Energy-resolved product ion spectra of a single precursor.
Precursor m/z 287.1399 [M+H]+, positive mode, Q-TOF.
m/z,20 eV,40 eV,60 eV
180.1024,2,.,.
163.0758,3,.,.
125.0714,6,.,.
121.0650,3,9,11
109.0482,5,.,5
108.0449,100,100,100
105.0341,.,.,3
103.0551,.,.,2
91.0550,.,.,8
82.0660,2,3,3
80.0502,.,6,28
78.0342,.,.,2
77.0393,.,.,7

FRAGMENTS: 121.0650 C8H9O+; 108.0449 C6H6NO+; 80.0502 C5H6N+
FORMULA: C16H18N2O3
SMILES: COC(=O)CC(NC(=O)c1c[nH]cc1C)c1ccccc1
